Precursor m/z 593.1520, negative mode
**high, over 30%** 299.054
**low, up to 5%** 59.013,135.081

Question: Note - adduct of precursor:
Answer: [M-H]-
Question: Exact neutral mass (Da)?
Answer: 594.1585
Question: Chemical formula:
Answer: C27H30O15
Question: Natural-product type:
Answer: Shikimates and Phenylpropanoids; Coumarins
Question: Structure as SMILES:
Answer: COc1cc(OC2OC(COC3OCC(O)(CO)C3O)C(O)C(O)C2O)c2c(-c3ccc(O)c(O)c3)cc(=O)oc2c1
Question: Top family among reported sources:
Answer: Rubiaceae
Question: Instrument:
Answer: Orbitrap ID-X
Question: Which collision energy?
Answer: NCE 30%
